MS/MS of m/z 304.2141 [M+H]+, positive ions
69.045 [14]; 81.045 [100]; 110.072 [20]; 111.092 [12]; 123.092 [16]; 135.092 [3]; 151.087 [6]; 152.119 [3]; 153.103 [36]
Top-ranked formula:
C16H25N5O
Any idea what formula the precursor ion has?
C16H26N5O+
Assigned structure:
CC(C)n1cncc1CNCC1CCCOC1c1cn[nH]c1
Instrument:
Bruker timsTOF Pro 2
Collision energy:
40 eV
CCS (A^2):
172.5
